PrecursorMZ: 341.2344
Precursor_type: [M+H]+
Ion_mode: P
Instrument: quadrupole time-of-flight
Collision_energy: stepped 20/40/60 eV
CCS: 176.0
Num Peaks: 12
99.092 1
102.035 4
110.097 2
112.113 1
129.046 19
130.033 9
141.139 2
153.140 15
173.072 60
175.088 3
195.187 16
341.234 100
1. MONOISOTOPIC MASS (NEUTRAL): 340.2263
2. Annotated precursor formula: C20H29N4O+
3. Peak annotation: 195.187 C12H23N2+; 175.088 C10H11N2O+; 173.072 C10H9N2O+; 153.140 C9H17N2+; 129.046 C8H5N2+
4. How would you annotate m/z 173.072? C10H9N2O+
5. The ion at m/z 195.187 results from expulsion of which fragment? C8H6N2O
6. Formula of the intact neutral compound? C20H28N4O
7. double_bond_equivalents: 9
8. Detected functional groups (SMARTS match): tertiary amine; benzene ring; pyrimidine
9. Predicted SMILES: CC1CN(CCn2cnc3ccccc3c2=O)CCN(C2CCC2)C1
